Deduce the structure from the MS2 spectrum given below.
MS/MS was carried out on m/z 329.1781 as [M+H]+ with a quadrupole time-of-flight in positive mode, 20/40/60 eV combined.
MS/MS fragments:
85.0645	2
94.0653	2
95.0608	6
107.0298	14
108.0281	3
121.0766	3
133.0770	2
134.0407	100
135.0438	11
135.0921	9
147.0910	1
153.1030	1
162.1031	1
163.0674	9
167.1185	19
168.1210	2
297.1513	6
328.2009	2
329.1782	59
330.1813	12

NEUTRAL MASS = 328.1699
PRECURSOR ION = C18H22FN4O+
FORMULA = C18H21FN4O
NAME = 2-fluoro-5-{[(3S,4R)-3-(methoxymethyl)-4-(1-methyl-1H-pyrazol-4-yl)pyrrolidin-1-yl]methyl}benzonitrile
SMILES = COCC1CN(Cc2ccc(F)c(C#N)c2)CC1c1cnn(C)c1
